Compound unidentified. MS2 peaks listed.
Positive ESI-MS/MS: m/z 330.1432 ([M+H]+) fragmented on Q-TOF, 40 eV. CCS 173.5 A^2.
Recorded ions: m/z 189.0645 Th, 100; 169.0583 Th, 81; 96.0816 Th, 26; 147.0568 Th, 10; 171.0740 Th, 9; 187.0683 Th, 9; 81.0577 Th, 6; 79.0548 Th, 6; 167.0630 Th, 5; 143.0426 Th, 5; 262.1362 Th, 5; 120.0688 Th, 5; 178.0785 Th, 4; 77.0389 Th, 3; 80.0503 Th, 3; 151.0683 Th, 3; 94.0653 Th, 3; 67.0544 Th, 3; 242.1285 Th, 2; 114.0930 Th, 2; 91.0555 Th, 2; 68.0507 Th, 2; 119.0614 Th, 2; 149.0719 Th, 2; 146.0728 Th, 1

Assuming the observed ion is [M+H]+, M is 330.1432 - 1.0073 = 329.1359 Da.
Formula: C15H18F3N3O2, +2.5 ppm, RDBE 7 (one of 50 candidates at 10 ppm).
Product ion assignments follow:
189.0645 C8H8F3N2+, loss of C7H11NO2
96.0816 C6H10N+, loss of C9H9F3N2O2
81.0577 C5H7N+, loss of C10H12F3N2O2
79.0548 C6H7+, loss of C9H12F3N3O2
77.0389 C6H5+, loss of C9H14F3N3O2
Explained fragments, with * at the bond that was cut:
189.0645 *C1CCc2[nH]nc(C(F)(F)F)c2C1
96.0816 *N1CC(*)(C2CC2)C1
In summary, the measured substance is O=C(C1CCc2[nH]nc(C(F)(F)F)c2C1)N1CC(O)(C2CC2)C1, of composition C15H18F3N3O2.
